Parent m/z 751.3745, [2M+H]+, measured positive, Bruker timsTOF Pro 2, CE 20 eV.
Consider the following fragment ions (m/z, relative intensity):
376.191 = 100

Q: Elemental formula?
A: C24H25NO3
Q: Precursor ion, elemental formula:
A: C48H51N2O6+
Q: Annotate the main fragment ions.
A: 376.191 C24H26NO3+
